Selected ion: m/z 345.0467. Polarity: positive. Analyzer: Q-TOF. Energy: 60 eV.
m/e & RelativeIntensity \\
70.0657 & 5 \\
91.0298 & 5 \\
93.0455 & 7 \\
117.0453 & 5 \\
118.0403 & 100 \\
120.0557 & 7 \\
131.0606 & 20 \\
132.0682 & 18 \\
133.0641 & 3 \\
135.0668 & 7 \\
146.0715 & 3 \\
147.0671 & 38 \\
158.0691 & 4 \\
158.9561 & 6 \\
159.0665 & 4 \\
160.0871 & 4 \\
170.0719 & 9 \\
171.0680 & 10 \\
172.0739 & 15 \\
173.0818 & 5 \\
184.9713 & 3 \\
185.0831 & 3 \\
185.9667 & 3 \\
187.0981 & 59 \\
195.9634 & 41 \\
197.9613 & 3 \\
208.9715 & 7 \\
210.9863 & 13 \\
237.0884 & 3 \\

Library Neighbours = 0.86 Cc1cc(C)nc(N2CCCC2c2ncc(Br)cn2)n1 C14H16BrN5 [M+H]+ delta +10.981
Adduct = [M+H]+
Formula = C14H13BrN6
Precursor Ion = C14H14BrN6+
Fragments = 195.9634 C7H5BrN2+, 187.0981 C10H11N4+, 118.0403 C6H4N3+
Name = 5-bromo-2-(1-{7H-pyrrolo[2,3-d]pyrimidin-4-yl}pyrrolidin-2-yl)pyrimidine
Smiles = Brc1cnc(C2CCCN2c2ncnc3[nH]ccc23)nc1
